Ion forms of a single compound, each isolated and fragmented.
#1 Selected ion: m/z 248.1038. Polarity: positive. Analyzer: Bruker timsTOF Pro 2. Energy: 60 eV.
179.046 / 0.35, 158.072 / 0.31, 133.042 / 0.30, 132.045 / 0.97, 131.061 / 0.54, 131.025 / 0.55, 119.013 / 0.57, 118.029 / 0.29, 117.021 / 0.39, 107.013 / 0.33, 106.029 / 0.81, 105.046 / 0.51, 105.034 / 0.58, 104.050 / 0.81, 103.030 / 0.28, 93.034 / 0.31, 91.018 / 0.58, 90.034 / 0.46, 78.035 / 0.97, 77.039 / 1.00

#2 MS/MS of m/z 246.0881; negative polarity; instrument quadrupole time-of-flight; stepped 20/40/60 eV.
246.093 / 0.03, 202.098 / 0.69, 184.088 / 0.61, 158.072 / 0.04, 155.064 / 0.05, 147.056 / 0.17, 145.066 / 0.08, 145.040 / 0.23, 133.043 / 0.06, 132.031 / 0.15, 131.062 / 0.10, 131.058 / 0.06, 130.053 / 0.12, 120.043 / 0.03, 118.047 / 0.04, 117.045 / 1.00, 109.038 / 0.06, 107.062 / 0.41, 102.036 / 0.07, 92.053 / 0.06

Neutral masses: 247.0965 from 248.1038 as [M+H]+; 247.0954 from 246.0881 as [M-H]-.
What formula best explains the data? C12H13N3O3
Which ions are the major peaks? from the [M+H]+ precursor, 131.061 C8H7N2+; 131.025 C7H3N2O+; 105.034 C7H5O+; 104.050 C7H6N+; 77.039 C6H5+
Assigned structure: O=C(O)c1cccc2nc(N3CCNCC3)oc12
